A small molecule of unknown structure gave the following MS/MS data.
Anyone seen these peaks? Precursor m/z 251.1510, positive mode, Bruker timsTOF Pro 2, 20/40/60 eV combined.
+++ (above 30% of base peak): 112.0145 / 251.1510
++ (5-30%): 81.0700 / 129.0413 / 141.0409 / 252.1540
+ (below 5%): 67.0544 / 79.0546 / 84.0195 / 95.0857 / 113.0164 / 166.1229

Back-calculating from [M+H]+, 251.1510 - 1.0073 yields a neutral mass of 250.1437 Da.
A 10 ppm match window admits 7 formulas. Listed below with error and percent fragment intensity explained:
C9H19FN4O3 -1.6 ppm, 17%
C12H18N4O2 +3.0 ppm, 85%
C10H23N2O3P -3.6 ppm, 14%
C12H26OS2 +4.9 ppm, 5%
C7H19ClN8 +6.4 ppm, 14%
Best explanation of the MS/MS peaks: C12H18N4O2 (+3.0 ppm, RDBE 6).
Fragments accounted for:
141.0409 C4H5N4O2+, loss of C8H14
129.0413 C3H5N4O2+, loss of C9H14
112.0145 C3H2N3O2+, loss of C9H17N
81.0700 C6H9+, loss of C6H10N4O2
79.0546 C6H7+, loss of C6H12N4O2
ID: O=C(c1nc(=O)[nH][nH]1)N1CCC2(CCCCC2)C1  FORMULA: C12H18N4O2
